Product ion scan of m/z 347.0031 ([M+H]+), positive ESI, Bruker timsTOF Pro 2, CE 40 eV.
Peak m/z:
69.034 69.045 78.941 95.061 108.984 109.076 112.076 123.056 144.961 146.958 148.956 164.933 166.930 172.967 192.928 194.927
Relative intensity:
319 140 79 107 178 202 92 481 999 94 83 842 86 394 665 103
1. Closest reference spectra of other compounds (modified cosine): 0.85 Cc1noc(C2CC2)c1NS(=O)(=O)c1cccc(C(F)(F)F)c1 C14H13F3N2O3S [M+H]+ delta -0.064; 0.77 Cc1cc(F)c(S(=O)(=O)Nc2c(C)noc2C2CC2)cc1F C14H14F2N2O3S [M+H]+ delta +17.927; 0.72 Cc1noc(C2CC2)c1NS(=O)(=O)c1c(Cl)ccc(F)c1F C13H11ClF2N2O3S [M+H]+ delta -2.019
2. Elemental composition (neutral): C13H12Cl2N2O3S
3. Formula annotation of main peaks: 192.928 C6H3Cl2OS+, 164.933 C5H3Cl2S+, 144.961 C6H3Cl2+, 123.056 C6H7N2O+, 109.076 C6H9N2+
4. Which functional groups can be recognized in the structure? sulfonamide; benzene ring; aryl chloride
5. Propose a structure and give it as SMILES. Cc1noc(C2CC2)c1NS(=O)(=O)c1cccc(Cl)c1Cl
